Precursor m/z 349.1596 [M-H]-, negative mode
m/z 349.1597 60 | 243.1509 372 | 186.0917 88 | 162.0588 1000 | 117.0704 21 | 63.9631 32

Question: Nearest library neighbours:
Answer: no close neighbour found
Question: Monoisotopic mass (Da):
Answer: 350.1664
Question: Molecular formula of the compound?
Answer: C18H26N2O3S
Question: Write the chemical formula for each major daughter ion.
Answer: 243.1509 C15H19N2O-; 186.0917 C12H12NO-; 162.0588 C6H12NO2S-; 63.9631 O2S-
Question: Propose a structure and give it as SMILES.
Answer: CC(NC(=O)N1CC(C)S(=O)(=O)C(C)C1)c1cccc(C2CC2)c1
Question: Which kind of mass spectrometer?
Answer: Bruker timsTOF Pro 2
Question: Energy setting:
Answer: 20/40/60 eV combined
Question: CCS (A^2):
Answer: 187.5
